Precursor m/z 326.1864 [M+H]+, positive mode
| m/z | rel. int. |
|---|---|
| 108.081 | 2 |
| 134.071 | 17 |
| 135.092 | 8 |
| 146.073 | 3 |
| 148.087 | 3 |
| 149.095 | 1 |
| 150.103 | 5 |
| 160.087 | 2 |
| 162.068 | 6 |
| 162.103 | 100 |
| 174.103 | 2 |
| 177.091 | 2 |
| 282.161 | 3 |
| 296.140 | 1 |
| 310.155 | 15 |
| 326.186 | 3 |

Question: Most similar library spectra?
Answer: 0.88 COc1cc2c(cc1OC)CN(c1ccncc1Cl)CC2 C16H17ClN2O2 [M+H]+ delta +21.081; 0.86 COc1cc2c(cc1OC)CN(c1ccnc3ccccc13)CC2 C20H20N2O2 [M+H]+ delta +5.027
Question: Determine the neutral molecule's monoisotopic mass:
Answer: 325.1790
Question: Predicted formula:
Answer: C19H23N3O2
Question: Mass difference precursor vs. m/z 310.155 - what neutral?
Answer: CH4
Question: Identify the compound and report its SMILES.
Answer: COc1cc2c(cc1OC)CN(c1ncnc3c1CCCC3)CC2
Question: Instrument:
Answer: Orbitrap ID-X
Question: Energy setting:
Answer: NCE 60%
